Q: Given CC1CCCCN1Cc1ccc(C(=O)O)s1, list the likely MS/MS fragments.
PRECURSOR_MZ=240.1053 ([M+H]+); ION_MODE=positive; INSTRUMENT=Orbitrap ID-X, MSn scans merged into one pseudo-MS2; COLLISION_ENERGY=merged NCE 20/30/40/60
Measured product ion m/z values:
    97.0106=100
    141.0003=96
    113.0054=84
    53.0385=35
    44.9793=28
    85.0105=27
    98.0963=14
    240.1051=7
